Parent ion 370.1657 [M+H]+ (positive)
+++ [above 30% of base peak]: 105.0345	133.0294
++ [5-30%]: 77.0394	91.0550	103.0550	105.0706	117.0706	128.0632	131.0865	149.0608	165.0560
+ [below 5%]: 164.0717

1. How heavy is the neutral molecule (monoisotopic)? 369.1576
2. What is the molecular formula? C21H23NO5
3. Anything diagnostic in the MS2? 105.0345 = benzoyl; 91.0550 = benzyl/tropylium; 77.0394 = phenyl
4. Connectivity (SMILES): COc1ccc(CNC(=O)C2(c3ccccc3)CCOCC2)cc1C(=O)O
5. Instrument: Bruker timsTOF Pro 2
6. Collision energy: 60 eV
7. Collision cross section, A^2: 184.7
